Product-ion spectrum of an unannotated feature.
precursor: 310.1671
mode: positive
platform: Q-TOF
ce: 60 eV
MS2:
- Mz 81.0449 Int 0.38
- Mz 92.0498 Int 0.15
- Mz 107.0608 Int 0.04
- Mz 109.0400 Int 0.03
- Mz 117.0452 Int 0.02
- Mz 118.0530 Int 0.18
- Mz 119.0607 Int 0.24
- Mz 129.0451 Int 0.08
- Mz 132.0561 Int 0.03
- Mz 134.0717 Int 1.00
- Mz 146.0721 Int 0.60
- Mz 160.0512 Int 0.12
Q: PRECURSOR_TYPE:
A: [M+H]+
Q: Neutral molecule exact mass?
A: 309.1590
Q: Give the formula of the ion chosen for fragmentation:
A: C17H20N5O+
Q: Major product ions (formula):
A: 160.0512 C8H6N3O+, 146.0721 C8H8N3+, 134.0717 C7H8N3+, 129.0451 C8H5N2+, 119.0607 C7H7N2+, 118.0530 C7H6N2+, 109.0400 C5H5N2O+, 81.0449 C4H5N2+
Q: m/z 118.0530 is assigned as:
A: C7H6N2+
Q: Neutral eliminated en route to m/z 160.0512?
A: C9H14N2
Q: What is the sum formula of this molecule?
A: C17H19N5O
Q: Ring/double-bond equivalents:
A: 11
Q: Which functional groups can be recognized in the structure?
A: amide; benzene ring; imidazole; pyrazole
Q: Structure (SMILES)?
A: n1(CC(=O)Nc2nc3ccccc3n2C2CCCC2)cccn1
Q: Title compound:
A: N-(1-cyclopentyl-1H-1,3-benzodiazol-2-yl)-2-(1H-pyrazol-1-yl)acetamide
